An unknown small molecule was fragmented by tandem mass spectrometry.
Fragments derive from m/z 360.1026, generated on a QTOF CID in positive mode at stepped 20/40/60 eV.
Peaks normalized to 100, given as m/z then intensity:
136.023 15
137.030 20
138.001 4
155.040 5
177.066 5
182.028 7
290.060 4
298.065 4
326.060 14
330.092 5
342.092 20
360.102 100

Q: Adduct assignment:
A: [M+H]+
Q: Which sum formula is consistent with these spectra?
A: C17H17N3O4S
Q: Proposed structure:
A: COc1ccc(-c2noc(-c3cnc(C4CCCO4)s3)n2)cc1OC
